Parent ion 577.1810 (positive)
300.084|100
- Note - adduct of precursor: [2M+Na]+
- State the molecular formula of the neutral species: C14H15NO5
- Instrument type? Bruker timsTOF Pro 2
- Which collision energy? 20 eV
- CCS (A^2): 223.0
